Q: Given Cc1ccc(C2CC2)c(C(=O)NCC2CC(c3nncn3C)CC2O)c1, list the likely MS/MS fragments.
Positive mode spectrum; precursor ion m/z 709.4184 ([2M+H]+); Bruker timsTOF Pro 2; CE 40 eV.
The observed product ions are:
Mz 159.0810 Int 11.1 C11H11O+, Mz 179.1297 Int 3.2 C9H15N4+, Mz 180.1132 Int 3.6 C9H14N3O+
Mz 197.1387 Int 3.1 C9H17N4O+, Mz 337.2037 Int 11.4 C20H25N4O+, Mz 355.2138 Int 100.0 C20H27N4O2+
CCS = 260.6
